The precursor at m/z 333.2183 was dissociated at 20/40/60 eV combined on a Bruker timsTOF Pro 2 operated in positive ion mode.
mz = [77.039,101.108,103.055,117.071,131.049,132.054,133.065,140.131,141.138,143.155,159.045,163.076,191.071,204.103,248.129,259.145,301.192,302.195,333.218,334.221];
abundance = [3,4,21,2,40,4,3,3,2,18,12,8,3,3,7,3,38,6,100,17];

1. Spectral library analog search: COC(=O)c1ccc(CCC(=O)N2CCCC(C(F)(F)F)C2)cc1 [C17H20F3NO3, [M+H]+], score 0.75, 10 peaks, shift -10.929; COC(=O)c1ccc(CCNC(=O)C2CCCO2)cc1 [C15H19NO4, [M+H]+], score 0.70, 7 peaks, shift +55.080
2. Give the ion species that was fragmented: [M+H]+
3. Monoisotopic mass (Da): 332.2100
4. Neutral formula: C19H28N2O3
5. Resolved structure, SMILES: COC(=O)c1ccccc1CCC(=O)N1CCCN(C(C)C)CC1
